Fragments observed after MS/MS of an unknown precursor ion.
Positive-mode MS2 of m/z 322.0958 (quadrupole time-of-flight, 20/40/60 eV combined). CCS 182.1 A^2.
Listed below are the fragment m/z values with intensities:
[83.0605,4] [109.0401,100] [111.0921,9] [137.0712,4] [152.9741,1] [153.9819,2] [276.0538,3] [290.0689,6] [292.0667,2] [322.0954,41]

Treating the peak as [M+H]+ leaves a neutral of 322.0958 - 1.0073 = 321.0885 Da.
68 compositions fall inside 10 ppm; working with C15H16ClN3O3 (+1.6 ppm; RDBE 9).
With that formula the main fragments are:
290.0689 C14H13ClN3O2+, loss of methanol (CH4O)
137.0712 C7H9N2O+, loss of C8H8ClNO2
111.0921 C6H11N2+, loss of C9H6ClNO3
109.0401 C5H5N2O+, loss of C10H12ClNO2
83.0605 C4H7N2+, loss of C11H10ClNO3
All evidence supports C15H16ClN3O3 with the connectivity CCn1nc(C)cc1C(=O)Nc1cc(Cl)cc(C(=O)OC)c1.
